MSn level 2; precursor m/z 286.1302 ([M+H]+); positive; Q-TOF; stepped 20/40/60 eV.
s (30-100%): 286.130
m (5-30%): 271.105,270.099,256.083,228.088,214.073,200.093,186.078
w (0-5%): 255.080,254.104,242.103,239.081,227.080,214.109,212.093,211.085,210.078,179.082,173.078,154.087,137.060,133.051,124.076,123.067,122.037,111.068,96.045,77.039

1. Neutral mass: 285.1226
2. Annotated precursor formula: C14H16N5O2+
3. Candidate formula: C14H15N5O2
4. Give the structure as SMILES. COc1cc(Nc2ncnc3c2cnn3C)cc(OC)c1
